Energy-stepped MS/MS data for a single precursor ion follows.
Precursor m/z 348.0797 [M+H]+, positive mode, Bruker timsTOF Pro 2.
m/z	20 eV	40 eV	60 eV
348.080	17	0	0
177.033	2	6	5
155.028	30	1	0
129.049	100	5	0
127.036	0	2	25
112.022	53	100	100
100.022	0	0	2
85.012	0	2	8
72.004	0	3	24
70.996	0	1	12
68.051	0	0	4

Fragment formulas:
155.028 C6H7N2OS+
Molecular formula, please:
C14H13F4N3OS
Elucidated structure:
n1c(C)csc1CNC(=O)NC(c1ccc(F)cc1)C(F)(F)F
Molecule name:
3-[(4-methyl-1,3-thiazol-2-yl)methyl]-1-[(1S)-2,2,2-trifluoro-1-(4-fluorophenyl)ethyl]urea
